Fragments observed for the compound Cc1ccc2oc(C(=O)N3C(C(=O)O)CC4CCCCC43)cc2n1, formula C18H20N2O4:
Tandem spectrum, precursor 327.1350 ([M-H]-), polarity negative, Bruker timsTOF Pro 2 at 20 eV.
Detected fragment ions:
Ion m/z:
132.0458 160.0407 255.1504 283.1454 327.1348
Relative:
38 10 2 100 48
annotation:
[C8H6NO-] [C9H6NO2-] [C16H19N2O-] [C17H19N2O2-] [C18H19N2O4-]
Collision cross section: 184.7
